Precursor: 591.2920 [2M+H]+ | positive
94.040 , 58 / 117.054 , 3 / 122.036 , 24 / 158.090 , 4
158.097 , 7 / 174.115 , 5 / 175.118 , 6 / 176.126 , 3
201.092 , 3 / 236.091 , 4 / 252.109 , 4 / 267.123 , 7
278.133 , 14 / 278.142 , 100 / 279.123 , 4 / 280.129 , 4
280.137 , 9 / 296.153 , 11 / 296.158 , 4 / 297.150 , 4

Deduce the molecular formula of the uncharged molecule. C16H17N5O
What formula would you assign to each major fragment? 296.153 C16H18N5O+, 278.142 C16H16N5+, 267.123 C15H15N4O+, 174.115 C11H14N2+, 158.097 C11H12N+, 122.036 C5H4N3O+, 94.040 C4H4N3+
SMILES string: CCCn1ccc2cc(NC(=O)c3nccnc3N)ccc21
Which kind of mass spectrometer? Bruker timsTOF Pro 2
Which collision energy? 60 eV
CCS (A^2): 251.1
